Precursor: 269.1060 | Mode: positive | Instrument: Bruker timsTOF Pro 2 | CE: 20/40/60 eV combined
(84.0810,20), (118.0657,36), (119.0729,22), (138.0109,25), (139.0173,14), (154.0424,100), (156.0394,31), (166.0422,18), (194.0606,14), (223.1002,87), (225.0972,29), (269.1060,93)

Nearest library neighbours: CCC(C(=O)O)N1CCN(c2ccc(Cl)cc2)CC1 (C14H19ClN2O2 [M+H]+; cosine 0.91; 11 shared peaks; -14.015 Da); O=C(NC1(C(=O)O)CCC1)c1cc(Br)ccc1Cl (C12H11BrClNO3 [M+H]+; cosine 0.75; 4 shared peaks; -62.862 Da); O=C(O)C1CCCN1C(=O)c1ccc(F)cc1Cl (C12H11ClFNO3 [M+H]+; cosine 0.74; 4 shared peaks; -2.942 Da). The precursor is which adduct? [M+H]+. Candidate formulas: C9H18FN2O4P (-0.4 ppm), C13H17ClN2O2 (+3.2 ppm), C9H15F3N4S (+6.6 ppm), C6H11F3N8O (-7.7 ppm); 23 CHNOPSFCl formulas within 10 ppm. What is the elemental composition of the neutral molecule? C13H17ClN2O2. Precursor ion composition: C13H18ClN2O2+. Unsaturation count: 6. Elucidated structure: CC(C(=O)O)N1CCN(c2ccc(Cl)cc2)CC1. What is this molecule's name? 2-[4-(4-chlorophenyl)piperazin-1-yl]propanoic acid.
